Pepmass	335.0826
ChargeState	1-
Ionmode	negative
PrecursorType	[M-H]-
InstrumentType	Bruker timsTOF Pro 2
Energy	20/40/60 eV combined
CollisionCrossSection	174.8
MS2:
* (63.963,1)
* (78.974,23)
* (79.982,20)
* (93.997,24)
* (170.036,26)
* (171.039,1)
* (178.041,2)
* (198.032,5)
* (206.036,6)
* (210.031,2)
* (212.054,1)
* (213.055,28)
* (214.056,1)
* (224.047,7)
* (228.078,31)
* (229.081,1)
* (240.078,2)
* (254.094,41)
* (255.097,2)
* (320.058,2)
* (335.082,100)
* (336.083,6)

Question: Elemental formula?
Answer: C14H16N4O4S
Question: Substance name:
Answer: 2-[(3-cyano-6,8-dimethoxyquinolin-4-yl)amino]ethane-1-sulfonamide
Question: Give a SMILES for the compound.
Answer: COc1cc(OC)c2ncc(C#N)c(NCCS(N)(=O)=O)c2c1
